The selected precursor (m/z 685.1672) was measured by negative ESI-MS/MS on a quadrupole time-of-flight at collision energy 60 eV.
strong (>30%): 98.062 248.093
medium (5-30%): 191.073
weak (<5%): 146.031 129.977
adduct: [2M-H]-
formula: C15H15F2NO6
precursor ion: C30H29F4N2O12-
fragments: 248.093 C13H14NO4-, 98.062 C5H8NO-
rdbe: 8
name: 1-({[6-(difluoromethoxy)-1,3-dioxaindan-5-yl]methyl}(methyl)carbamoyl)cyclopropane-1-carboxylic acid
smiles: CN(Cc1cc2c(cc1OC(F)F)OCO2)C(=O)C1(C(=O)O)CC1
